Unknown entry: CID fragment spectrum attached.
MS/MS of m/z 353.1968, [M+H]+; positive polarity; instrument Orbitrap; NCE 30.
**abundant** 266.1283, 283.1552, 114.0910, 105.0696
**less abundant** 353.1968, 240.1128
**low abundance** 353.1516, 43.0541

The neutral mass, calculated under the [M+H]+ assumption, is 353.1968 - 1.0073 = 352.1895 Da.
At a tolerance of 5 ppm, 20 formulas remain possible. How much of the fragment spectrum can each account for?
C10H22F2N10O2 0.0 ppm, 100%
C20H24N4O2 -1.1 ppm, 100%
C15H24F4N4O +2.6 ppm, 95%
C13H21FN10O +3.2 ppm, 100%
Fragment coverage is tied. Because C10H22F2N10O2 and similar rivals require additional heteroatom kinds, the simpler C20H24N4O2 is chosen (-1.1 ppm; RDBE 11).
Explaining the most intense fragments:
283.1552 C16H19N4O+, loss of C4H6O
266.1283 C16H16N3O+, loss of C4H9NO
240.1128 C14H14N3O+, loss of C6H11NO
114.0910 C6H12NO+, loss of C14H13N3O
105.0696 C8H9+, loss of C12H16N4O2
Fragments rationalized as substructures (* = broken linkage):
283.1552 *NCCn1c(=O)n(Cc2cccc(C)c2)c2cccnc21
266.1283 *CCn1c(=O)n(Cc2cccc(C)c2)c2cccnc21
240.1128 *n1c(=O)n(Cc2cccc(C)c2)c2cccnc21
114.0910 *CCNC(=O)C(C)C
The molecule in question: 2-METHYL-N-(2-{1-[(3-METHYLPHENYL)METHYL]-2-OXO-1H,2H,3H-IMIDAZO[4,5-B]PYRIDIN-3-YL}ETHYL)PROPANAMIDE (C20H24N4O2), SMILES Cc1cccc(Cn2c(=O)n(CCNC(=O)C(C)C)c3ncccc32)c1.
